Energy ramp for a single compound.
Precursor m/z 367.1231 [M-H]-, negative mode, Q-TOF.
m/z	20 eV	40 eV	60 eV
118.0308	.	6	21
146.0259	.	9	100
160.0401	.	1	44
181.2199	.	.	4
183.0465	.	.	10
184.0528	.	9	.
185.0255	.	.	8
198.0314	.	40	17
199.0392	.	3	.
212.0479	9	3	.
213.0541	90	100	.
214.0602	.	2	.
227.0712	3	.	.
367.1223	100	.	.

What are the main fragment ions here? 213.0541 C11H7N3O2-, 198.0314 C10H4N3O2-
Elemental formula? C19H20N4O2S
Proposed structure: COc1ccc(-c2nc(C#N)c(NCC(c3cccs3)N(C)C)o2)cc1
